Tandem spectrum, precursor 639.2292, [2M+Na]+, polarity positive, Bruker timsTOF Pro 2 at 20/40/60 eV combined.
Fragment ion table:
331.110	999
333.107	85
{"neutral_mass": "308.1195", "formula": "C15H20N2O3S"}
